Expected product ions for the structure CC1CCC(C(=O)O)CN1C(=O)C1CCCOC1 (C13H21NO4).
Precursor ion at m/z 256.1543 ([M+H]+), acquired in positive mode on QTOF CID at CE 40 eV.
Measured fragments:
Ion m/z,int,annotation
65.0385,0.143,C5H5+
70.0652,0.126,C4H8N+
81.0690,0.163,C6H9+
85.0655,0.446,C5H9O+
98.0964,1.000,C6H12N+
126.0918,0.882,C7H12NO+
144.1034,0.596,C7H14NO2+
156.1031,0.075,C8H14NO2+
CCS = 155.8
